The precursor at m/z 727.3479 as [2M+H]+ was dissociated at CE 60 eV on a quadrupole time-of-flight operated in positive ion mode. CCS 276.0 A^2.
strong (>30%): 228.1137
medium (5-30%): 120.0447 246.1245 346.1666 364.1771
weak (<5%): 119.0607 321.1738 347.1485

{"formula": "C20H21N5O2", "groups": "amide, benzene ring", "smiles": "Cc1nc(C(=O)Nc2ccc(C(N)=O)cc2)nn1-c1ccccc1C(C)C"}
